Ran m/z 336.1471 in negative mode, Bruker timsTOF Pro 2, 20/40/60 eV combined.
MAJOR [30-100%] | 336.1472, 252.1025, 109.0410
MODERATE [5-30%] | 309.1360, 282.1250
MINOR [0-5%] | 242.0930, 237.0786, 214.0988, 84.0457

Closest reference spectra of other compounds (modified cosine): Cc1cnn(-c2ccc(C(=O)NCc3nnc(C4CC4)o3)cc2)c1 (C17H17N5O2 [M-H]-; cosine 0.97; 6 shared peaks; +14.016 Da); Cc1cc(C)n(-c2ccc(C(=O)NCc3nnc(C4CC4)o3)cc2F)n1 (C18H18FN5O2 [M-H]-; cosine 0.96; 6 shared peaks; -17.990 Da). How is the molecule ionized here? [M-H]-. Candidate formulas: C18H19N5O2 (+1.5 ppm), C10H24ClN9S (-6.0 ppm), C13H17F2N9 (-9.3 ppm), C12H23F4NO5 (+9.3 ppm); 38 CHNOPSFCl formulas within 10 ppm. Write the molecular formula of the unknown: C18H19N5O2. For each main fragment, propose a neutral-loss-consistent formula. 309.1360 C17H17N4O2-, 214.0988 C12H12N3O-, 109.0410 C5H5N2O-. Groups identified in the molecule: amide; benzene ring; pyrazole. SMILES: Cc1cc(C)n(-c2ccc(C(=O)NCc3nnc(C4CC4)o3)cc2)n1.
